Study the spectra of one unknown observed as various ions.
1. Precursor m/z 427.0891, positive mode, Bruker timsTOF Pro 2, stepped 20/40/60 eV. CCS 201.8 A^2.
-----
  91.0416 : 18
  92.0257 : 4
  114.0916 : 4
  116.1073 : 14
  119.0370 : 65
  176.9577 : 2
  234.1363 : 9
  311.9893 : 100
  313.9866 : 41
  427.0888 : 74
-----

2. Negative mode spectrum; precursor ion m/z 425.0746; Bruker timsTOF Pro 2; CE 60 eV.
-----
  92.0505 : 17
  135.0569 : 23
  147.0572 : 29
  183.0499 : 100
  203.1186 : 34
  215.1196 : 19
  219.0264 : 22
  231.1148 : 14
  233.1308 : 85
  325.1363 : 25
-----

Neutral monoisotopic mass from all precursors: 426.0818 from 427.0891 as [M+H]+; 426.0819 from 425.0746 as [M-H]-.
Q: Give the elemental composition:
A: C19H20ClFN2O4S
Q: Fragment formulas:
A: from the [M-H]- precursor, 203.1186 C12H15N2O-; 135.0569 C7H7N2O-; 92.0505 C6H6N-
Q: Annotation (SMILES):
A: O=C(c1ccc(NS(=O)(=O)c2cc(F)ccc2Cl)cc1)N1CCC(CO)CC1
